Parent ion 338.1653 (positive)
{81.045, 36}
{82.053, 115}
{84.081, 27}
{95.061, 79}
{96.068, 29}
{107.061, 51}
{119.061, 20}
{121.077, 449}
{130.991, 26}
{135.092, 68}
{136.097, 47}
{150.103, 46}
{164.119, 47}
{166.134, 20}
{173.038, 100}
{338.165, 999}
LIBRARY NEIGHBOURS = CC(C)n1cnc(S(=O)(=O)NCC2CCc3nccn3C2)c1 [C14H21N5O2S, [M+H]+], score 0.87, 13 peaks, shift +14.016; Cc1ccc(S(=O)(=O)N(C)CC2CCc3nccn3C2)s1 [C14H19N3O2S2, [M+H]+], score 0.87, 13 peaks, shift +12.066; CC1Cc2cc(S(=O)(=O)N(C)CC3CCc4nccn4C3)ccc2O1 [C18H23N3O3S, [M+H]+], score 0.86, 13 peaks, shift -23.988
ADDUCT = [M+H]+
FORMULA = C15H23N5O2S
SMILES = CC(C)n1cnc(S(=O)(=O)N(C)CC2CCc3nccn3C2)c1
INSTRUMENT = Bruker timsTOF Pro 2
COLLISION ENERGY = 20/40/60 eV combined
CCS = 179.3
